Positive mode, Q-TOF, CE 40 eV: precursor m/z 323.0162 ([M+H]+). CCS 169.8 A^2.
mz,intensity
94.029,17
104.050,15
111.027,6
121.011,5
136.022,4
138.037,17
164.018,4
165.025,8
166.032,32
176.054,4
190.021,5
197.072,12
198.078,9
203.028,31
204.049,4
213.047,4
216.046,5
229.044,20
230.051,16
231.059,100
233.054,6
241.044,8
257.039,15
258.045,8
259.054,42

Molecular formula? C13H10N2O4S2. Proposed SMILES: O=c1[nH]c(-c2ccco2)nc2sc3c(c12)CCS(=O)(=O)C3. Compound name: 5-(furan-2-yl)-8,11lambda6-dithia-4,6-diazatricyclo[7.4.0.0,2,7]trideca-1(9),2(7),5-triene-3,11,11-trione.
